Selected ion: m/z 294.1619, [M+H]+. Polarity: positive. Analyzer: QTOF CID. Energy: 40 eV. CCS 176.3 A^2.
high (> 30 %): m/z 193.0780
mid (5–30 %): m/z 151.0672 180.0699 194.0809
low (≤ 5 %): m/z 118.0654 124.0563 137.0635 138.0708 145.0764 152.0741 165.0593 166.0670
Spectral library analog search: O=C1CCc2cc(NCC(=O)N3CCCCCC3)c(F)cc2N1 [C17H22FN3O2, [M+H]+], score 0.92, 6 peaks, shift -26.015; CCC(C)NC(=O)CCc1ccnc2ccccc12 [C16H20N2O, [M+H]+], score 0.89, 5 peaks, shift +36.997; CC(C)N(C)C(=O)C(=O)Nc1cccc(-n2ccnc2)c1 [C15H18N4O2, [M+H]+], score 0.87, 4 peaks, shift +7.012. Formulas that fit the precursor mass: C16H24NO2P (+0.5 ppm), C15H20FN3O2 (+2.3 ppm), C10H21ClFN7 (+5.2 ppm), C15H23N3OS (-5.3 ppm), C12H24FN3O2S (-9.2 ppm); 14 CHNOPSFCl formulas within 10 ppm. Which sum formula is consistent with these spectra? C15H20FN3O2. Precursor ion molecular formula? C15H21FN3O2+. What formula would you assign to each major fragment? 193.0780 C10H10FN2O+, 180.0699 C9H9FN2O+, 151.0672 C8H8FN2+. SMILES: CCC(C)NC(=O)CNc1cc2c(cc1F)NC(=O)CC2.
